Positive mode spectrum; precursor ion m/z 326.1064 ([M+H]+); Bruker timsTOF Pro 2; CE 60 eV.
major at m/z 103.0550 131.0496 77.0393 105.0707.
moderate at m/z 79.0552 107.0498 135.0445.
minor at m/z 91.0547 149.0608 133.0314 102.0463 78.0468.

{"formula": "C15H19NO5S", "smiles": "S1(=O)(=O)CCC(C)(NC(=O)CCc2ccc(C(=O)O)cc2)C1", "name": "4-{2-[(3-methyl-1,1-dioxo-1lambda6-thiolan-3-yl)carbamoyl]ethyl}benzoic acid"}
